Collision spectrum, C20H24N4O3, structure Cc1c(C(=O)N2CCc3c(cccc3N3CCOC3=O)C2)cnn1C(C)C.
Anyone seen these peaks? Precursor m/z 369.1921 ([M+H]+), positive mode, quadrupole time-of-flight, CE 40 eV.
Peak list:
109.0401:999 115.0549:29 117.0706:35 130.0657:102 143.0737:48 151.0874:355 158.0974:184 190.0875:50 202.0872:431 203.0862:53 219.1139:387 245.0927:61
